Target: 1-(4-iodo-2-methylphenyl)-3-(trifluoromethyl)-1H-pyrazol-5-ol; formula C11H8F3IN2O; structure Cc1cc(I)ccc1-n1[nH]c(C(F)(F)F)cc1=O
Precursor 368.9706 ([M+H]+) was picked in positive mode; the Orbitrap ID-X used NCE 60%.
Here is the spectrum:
| m/z | rel. int. | ion |
|---|---|---|
| 78.046 | 66 |  |
| 117.057 | 43 |  |
| 118.065 | 33 |  |
| 130.065 | 38 |  |
| 138.016 | 38 |  |
| 145.076 | 122 | C9H9N2+ |
| 146.060 | 205 |  |
| 173.071 | 999 | C10H9N2O+ |
| 194.065 | 22 | C10H8F2N2+ |
| 200.056 | 24 | C9H7F3N2+ |
| 205.058 | 30 | C11H7F2N2+ |
| 225.064 | 20 | C11H8F3N2+ |
